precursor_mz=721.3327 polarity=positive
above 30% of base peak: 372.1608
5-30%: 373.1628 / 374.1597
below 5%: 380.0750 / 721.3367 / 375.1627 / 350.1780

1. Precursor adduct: [2M+Na]+
2. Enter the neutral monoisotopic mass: 349.1712
3. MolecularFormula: C19H27NO3S
4. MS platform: Bruker timsTOF Pro 2
5. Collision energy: 20 eV
6. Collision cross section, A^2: 260.2
